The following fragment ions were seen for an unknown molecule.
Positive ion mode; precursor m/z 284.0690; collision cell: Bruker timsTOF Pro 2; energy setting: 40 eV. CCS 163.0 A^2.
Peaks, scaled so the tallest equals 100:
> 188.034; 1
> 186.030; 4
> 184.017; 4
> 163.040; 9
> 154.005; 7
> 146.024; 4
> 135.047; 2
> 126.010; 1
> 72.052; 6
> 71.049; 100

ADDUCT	[M+H]+
PRECURSOR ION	C13H15ClNO4+
FORMULA	C13H14ClNO4
RDBE	7
SMILES	COC(=O)c1ccc(Cl)c(NC(=O)C2CCCO2)c1
NAME	methyl 4-chloro-3-(oxolane-2-amido)benzoate
